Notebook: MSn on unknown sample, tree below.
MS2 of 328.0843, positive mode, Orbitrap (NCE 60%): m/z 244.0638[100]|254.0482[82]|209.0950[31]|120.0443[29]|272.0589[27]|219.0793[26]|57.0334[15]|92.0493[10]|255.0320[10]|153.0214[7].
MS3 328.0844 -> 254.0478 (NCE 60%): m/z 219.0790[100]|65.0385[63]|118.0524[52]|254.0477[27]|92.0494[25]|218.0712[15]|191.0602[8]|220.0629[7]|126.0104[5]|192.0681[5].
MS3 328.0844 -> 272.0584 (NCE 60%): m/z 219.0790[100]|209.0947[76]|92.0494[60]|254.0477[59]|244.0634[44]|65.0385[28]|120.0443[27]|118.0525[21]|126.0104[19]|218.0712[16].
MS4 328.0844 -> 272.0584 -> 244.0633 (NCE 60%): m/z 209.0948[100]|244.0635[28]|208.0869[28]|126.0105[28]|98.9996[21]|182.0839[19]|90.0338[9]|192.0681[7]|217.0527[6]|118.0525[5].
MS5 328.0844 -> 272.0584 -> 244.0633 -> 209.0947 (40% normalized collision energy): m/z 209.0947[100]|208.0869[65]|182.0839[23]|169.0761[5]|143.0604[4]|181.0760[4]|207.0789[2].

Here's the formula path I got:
C17H15ClN3O2+ -(C3H6O2)-> C14H9ClN3+
C17H15ClN3O2+ -(C3H4O)-> C14H11ClN3O+ -(CO)-> C13H11ClN3+ -(Cl)-> C13H11N3+
ADDUCT	[M+H]+
FORMULA	C17H14ClN3O2
SMILES	CCC(=O)Nc1ccccc1-c1nc2cc(Cl)ccc2[nH]c1=O
